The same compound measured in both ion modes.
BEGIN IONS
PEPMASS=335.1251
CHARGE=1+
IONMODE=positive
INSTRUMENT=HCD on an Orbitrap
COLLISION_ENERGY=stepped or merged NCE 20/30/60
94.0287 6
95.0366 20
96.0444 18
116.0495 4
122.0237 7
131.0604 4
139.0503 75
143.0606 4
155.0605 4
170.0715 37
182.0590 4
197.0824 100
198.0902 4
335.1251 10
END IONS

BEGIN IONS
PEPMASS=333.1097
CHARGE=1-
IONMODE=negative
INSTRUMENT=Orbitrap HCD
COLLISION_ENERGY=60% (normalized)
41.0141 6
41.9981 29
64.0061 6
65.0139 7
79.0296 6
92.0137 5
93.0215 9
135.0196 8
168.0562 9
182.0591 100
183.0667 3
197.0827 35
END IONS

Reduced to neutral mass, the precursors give 334.1178 from 335.1251 as [M+H]+, 334.1170 from 333.1097 as [M-H]-.
FORMULA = C17H14N6O2
FRAGMENTS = from the [M+H]+ precursor, 197.0824 C11H9N4+, 139.0503 C6H7N2O2+, 122.0237 C6H4NO2+, 96.0444 C5H6NO+, 95.0366 C5H5NO+
SMILES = Cn1nc(-c2ccccc2)c2c(NC(=O)c3cncc(O)c3)[nH]nc21
